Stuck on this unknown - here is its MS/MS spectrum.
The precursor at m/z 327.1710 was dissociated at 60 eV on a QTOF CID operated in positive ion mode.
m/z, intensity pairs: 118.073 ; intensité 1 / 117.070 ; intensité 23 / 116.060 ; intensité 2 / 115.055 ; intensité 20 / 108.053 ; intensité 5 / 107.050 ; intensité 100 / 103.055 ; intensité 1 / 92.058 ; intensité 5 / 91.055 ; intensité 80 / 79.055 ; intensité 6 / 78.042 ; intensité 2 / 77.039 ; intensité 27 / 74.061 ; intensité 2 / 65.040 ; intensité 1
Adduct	[M+H]+
Formula	C19H22N2O3
Groups	phenol, urea, benzene ring, morpholine
Smiles	O=C(NCc1ccc(O)cc1)N1CCOC(Cc2ccccc2)C1
